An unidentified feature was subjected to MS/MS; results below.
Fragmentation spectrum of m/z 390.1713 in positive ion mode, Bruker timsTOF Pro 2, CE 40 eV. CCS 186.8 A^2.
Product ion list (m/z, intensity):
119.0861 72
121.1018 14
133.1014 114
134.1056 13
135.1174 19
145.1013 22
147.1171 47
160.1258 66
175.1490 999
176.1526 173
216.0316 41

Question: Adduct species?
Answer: [M+Na]+
Question: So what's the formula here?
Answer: C19H29NO4S
Question: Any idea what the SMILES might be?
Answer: Cc1cc(C(C)(C)C)cc(C)c1COC(=O)CN1CCS(=O)(=O)CC1
